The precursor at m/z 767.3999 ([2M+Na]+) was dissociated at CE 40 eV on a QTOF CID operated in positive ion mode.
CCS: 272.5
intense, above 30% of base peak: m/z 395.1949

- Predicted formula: C21H28N2O4
- Which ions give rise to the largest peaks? 395.1949 C21H28N2NaO4+
